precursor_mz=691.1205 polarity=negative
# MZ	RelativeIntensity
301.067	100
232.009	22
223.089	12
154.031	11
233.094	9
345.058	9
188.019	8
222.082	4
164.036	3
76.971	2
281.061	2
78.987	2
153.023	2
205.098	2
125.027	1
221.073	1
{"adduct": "[2M-H]-", "formula": "C13H15FN2O6S", "fragments": "233.094 C12H13N2O3-; 223.089 C11H12FN2O2-; 188.019 C7H7FNO2S-", "smiles": "CS(=O)(=O)Nc1cc(C(=O)N2CCOCC2C(=O)O)ccc1F", "instrument": "Bruker timsTOF Pro 2", "collision_energy": "60 eV", "ccs": "236.6"}
